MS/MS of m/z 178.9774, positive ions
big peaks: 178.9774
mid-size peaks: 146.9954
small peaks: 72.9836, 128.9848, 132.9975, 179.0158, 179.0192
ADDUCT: [M+H]+
NEUTRAL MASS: 177.9701
CANDIDATE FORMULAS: C5H4Cl2N2O (+0.3 ppm), C6HF3OS (+0.6 ppm), C4H4ClN2O2P (+1.3 ppm)
FORMULA: C5H4Cl2N2O
FRAGMENTS: 128.9848 C4H2ClN2O+
SMILES: COc1cc(Cl)nnc1Cl
NAME: 3,6-dichloro-4-methoxypyridazine
INSTRUMENT: Orbitrap ID-X
COLLISION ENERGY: 20% (normalized)
